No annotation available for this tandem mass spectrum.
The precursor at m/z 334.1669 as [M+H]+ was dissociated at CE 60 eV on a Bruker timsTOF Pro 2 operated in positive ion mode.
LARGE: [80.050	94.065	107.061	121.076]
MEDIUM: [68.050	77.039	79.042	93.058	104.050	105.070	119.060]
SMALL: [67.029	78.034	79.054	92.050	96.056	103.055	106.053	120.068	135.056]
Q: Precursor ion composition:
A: C19H20N5O+
Q: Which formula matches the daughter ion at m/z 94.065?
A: C6H8N+
Q: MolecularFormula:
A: C19H19N5O
Q: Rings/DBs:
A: 13
Q: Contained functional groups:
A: amide, aniline nitrogen, benzene ring, pyridine
Q: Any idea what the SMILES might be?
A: Nc1nccnc1C(=O)N(CCc1ccccc1)Cc1ccncc1
